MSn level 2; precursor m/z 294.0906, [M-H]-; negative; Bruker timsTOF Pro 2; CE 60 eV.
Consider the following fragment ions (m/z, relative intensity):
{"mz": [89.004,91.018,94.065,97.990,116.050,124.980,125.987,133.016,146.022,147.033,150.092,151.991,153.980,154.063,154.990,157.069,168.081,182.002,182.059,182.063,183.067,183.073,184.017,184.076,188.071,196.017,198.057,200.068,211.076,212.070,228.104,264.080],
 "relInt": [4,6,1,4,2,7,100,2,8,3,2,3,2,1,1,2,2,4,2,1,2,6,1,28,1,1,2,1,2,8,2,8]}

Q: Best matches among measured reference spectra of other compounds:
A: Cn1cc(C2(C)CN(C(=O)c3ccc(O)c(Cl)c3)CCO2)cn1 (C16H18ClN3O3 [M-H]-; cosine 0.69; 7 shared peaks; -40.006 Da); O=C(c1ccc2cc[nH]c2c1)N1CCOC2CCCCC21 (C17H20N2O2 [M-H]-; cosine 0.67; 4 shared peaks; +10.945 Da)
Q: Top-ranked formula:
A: C15H18ClNO3
Q: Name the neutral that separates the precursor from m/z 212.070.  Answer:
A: C2H7ClO
Q: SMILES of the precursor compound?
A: CC1(C)CN(C(=O)c2ccc(Cl)cc2O)C2COCC21
